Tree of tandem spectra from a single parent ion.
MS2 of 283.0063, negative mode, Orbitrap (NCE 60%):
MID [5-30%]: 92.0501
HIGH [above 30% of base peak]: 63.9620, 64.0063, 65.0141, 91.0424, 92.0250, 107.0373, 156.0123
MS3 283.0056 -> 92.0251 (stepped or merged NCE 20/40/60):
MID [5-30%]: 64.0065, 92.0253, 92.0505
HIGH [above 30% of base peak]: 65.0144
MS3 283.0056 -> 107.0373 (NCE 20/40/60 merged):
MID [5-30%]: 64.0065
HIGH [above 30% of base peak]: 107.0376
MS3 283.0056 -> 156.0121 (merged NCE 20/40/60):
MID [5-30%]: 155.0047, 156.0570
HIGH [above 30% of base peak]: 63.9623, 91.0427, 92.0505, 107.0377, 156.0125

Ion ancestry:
C10H8ClN4O2S- -(C6H6ClNO2S)-> C4H2N3-
C10H8ClN4O2S- -(C4H2ClN3)-> C6H6NO2S-
How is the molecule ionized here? [M-H]-
What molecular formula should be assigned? C10H9ClN4O2S
Chemotaxonomic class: Benzenesulfonamides
SMILES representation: Nc1ccc(S(=O)(=O)Nc2cncc(Cl)n2)cc1
Identified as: Sulfaclozine
